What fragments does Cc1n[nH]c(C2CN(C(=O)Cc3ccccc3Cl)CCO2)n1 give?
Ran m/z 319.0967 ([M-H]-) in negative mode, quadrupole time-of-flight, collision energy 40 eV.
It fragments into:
95.050 4
96.057 13 C4H6N3-
108.057 12 C5H6N3-
121.052 2 C5H5N4-
122.060 10
137.084 28 C6H9N4-
149.082 2 C7H9N4-
167.094 100 C7H11N4O-
